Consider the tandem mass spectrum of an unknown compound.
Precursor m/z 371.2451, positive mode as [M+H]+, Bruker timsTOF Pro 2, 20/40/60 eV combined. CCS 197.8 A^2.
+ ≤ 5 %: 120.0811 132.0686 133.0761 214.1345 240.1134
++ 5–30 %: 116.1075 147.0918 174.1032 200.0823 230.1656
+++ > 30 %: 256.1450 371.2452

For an [M+H]+ ion, the uncharged species has mass 371.2451 - 1.0073 = 370.2378 Da.
36 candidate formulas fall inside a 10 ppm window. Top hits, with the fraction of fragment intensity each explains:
C21H30N4O2 +2.6 ppm, 100%
C19H29F3N4 +9.2 ppm, 95%
C17H26N10 +9.8 ppm, 97%
C21H30N4O2 accounts for the largest share of fragment intensity and is selected (+2.6 ppm, RDBE 9).
Diagnostic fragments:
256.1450 C15H18N3O+, loss of C6H13NO
240.1134 C14H14N3O+, loss of C7H17NO
230.1656 C14H20N3+, loss of C7H11NO2
214.1345 C13H16N3+, loss of C8H15NO2
200.0823 C11H10N3O+, loss of C10H21NO
174.1032 C10H12N3+, loss of C11H19NO2
116.1075 C6H14NO+, loss of C15H17N3O
Substructures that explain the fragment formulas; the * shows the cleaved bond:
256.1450 *C(=O)Nc1cc(C(C)(C)C)nn1-c1ccccc1C
230.1656 *Nc1cc(C(C)(C)C)nn1-c1ccccc1C
200.0823 *C(=O)Nc1cc(*)nn1-c1ccccc1C
174.1032 *Nc1cc(*)nn1-c1ccccc1C
Confirmed: Cc1ccccc1-n1nc(C(C)(C)C)cc1NC(=O)NCC1CCC(O)C1 (C21H30N4O2).
Similar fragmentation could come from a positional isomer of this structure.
